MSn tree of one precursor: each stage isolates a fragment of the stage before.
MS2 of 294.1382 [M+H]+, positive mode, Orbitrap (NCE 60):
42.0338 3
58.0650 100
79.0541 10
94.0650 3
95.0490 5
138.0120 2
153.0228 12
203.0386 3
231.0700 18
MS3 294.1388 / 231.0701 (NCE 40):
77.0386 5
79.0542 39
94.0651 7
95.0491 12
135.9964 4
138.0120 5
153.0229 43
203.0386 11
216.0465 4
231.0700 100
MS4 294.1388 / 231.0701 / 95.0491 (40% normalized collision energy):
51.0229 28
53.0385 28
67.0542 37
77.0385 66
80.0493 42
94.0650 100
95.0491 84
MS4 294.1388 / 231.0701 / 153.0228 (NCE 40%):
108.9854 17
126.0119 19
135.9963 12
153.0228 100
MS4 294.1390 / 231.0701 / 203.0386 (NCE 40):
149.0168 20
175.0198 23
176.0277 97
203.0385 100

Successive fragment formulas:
C13H20N5OS+, minus C2H9NO gives C11H11N4S+, minus C6H6 gives C5H5N4S+
C13H20N5OS+, minus C2H9NO gives C11H11N4S+, minus C2H4 gives C9H7N4S+
- Assigned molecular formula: C13H19N5OS
- Annotated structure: CN(C)CC1(O)CCCN(c2ncnc3scnc23)C1
